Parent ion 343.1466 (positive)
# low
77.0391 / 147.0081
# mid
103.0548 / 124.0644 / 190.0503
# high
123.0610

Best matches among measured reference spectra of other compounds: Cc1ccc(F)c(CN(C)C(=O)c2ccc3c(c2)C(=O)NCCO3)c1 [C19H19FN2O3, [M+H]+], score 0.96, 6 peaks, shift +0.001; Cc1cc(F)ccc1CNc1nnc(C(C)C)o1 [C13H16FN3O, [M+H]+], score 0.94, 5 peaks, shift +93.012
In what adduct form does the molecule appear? [M+H]+
Neutral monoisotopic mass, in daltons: 342.1380
Molecular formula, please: C19H19FN2O3
Which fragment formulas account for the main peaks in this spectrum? 190.0503 C10H8NO3+, 147.0081 C8H3O3+, 123.0610 C8H8F+, 103.0548 C8H7+, 77.0391 C6H5+
Substructures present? amide, lactam, benzene ring, aryl fluoride
Compound: N-[(4-fluoro-2-methylphenyl)methyl]-N-methyl-5-oxo-2,3,4,5-tetrahydro-1,4-benzoxazepine-7-carboxamide
Molecular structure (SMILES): Cc1cc(F)ccc1CN(C)C(=O)c1ccc2c(c1)C(=O)NCCO2
Instrument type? Bruker timsTOF Pro 2
Energy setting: 40 eV
